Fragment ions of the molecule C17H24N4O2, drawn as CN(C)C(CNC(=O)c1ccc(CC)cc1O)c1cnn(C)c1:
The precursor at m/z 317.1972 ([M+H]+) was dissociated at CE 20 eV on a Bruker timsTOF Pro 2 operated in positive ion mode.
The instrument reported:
124.0878		340 C6H10N3+
149.0604		819 C9H9O2+
272.1399		999 C15H18N3O2+
Collision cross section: 182.0
